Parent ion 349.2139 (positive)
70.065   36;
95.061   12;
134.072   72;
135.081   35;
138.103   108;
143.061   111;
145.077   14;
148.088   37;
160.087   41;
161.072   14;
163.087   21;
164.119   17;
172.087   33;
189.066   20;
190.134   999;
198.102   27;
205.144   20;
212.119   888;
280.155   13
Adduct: [M+H]+
Neutral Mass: 348.2062
Formula: C20H24N6
Diagnostic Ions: 70.065 = pyrrolinium (proline/pyrrolidine immonium)
Smiles: Cc1cccc2ncnc(N3CCCC3c3nnc4n3CCCCC4)c12
Instrument: Bruker timsTOF Pro 2
Collision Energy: 40 eV
Ccs: 184.7
